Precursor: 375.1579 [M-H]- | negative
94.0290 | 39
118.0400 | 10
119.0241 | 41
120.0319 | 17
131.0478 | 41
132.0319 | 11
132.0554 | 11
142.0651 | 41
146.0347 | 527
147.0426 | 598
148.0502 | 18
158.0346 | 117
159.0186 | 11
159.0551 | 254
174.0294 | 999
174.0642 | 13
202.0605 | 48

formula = C20H20N6O2
fragments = 159.0551 C7H5N5-
rdbe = 14
smiles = COc1ccc(NC(=O)CCCc2c[nH]c3ccccc23)cc1-n1cnnn1
instrument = Orbitrap ID-X
collision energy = NCE 60%
